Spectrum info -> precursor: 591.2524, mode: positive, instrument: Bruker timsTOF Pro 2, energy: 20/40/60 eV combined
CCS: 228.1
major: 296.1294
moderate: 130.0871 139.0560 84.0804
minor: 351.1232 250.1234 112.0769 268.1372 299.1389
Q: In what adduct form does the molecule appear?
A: [2M+H]+
Q: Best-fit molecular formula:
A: C15H18FNO4
Q: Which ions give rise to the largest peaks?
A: 296.1294 C15H19FNO4+, 130.0871 C6H12NO2+, 84.0804 C5H10N+
Q: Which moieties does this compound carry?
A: carboxylic acid, amide, methoxy, benzene ring, pyrrolidine, aryl fluoride
Q: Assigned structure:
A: COc1ccc(CC(=O)N2CCC(C)(C(=O)O)C2)cc1F
